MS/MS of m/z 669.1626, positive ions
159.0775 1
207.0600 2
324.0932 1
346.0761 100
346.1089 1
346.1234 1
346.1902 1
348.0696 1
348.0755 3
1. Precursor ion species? [2M+Na]+
2. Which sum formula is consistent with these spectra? C15H18ClN3OS
3. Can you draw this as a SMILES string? Cc1nnc(CS(=O)C(C)c2ccc(Cl)cc2)n1C1CC1
4. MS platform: Bruker timsTOF Pro 2
5. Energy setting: 20 eV
6. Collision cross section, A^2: 254.0
